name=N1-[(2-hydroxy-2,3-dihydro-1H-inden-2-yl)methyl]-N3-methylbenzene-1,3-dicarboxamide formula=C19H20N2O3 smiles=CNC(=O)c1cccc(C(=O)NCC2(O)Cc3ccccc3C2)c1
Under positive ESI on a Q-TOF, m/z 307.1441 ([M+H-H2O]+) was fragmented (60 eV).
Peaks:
106.066 423
112.113 185
127.055 83
128.062 999
129.072 114
134.061 300
